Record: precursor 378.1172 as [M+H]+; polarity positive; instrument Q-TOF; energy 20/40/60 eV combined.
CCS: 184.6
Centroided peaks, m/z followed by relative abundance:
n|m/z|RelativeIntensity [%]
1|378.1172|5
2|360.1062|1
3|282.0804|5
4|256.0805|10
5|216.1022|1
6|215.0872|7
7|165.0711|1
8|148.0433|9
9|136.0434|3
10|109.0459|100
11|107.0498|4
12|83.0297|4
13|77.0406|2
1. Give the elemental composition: C19H20FNO4S
2. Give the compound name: N-(1,1-dioxo-1lambda6-thiolan-3-yl)-N-[(2-fluorophenyl)methyl]-2-phenoxyacetamide
3. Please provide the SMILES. O=C(COc1ccccc1)N(Cc1ccccc1F)C1CCS(=O)(=O)C1
